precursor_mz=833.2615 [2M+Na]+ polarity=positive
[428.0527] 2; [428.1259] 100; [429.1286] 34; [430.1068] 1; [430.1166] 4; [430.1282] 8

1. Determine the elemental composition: C19H23N3O5S
2. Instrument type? Bruker timsTOF Pro 2
3. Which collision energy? stepped 20/40/60 eV
4. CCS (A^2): 269.6
